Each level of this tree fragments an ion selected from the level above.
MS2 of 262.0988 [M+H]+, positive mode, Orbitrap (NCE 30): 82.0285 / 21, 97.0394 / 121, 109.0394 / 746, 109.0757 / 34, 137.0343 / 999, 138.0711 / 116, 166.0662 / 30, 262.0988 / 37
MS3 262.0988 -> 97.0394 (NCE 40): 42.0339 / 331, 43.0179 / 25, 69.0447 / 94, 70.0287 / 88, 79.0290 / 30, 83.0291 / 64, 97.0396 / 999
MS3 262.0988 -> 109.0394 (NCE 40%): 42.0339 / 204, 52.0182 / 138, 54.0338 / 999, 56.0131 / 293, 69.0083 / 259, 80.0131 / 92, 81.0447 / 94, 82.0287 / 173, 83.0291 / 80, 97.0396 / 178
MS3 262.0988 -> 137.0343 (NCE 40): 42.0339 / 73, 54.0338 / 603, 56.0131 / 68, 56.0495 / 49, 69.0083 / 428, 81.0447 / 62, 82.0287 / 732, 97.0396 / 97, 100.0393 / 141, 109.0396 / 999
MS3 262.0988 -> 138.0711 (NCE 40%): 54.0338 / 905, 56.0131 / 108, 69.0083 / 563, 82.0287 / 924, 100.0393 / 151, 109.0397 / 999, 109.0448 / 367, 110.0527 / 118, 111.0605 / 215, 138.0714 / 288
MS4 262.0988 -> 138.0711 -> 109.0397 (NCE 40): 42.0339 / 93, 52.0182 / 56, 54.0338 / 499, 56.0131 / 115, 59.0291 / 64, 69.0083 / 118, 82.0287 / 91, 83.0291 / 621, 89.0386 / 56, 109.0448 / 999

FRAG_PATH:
C13H13FN3O2+ -(C9H8FNO)-> C4H5N2O+
C13H13FN3O2+ -(C8H8FNO)-> C5H5N2O+
C13H13FN3O2+ -(C7H8FN)-> C6H5N2O2+
C13H13FN3O2+ -(C5H4N2O2)-> C8H9FN+
What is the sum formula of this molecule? C13H12FN3O2. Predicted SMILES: Cc1cc(NC(=O)Cn2cccnc2=O)ccc1F.
